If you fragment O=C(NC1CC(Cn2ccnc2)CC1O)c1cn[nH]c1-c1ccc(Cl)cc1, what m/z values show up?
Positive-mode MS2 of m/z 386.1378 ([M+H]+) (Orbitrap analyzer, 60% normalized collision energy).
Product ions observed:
m/z,Int. (%),Ion
69.0445,23,C3H5N2+
79.0540,10,C6H7+
81.0571,2,C5H7N+
96.0806,33,C6H10N+
97.0646,6,C6H9O+
114.0911,3,C6H12NO+
150.0104,3,
178.0054,11,
179.0370,3,C9H8ClN2+
205.0162,100,C10H6ClN2O+
